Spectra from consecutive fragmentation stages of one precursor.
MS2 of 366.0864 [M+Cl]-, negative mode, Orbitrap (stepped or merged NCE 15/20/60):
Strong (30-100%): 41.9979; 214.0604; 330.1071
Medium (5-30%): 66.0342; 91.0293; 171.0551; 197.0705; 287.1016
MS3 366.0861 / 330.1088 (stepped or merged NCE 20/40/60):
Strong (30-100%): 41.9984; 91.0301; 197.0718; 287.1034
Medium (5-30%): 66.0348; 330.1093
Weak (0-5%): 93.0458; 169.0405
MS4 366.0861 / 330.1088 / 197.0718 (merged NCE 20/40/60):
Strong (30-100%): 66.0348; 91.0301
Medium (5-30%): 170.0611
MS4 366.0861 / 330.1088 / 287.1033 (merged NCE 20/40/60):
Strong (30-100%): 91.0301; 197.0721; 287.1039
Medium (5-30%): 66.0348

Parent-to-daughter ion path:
C16H17ClN3O5-, minus ClH gives C16H16N3O5-, minus CHNO gives C15H15N2O4-
Q: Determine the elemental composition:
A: C16H17N3O5
Q: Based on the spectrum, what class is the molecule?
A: Pyrimidine 2-deoxyribonucleosides
Q: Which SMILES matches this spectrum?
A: O=C(Nc1ccn(C2CC(O)C(CO)O2)c(=O)n1)c1ccccc1
Q: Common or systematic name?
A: N4-Benzoyl-2'-deoxycytidine
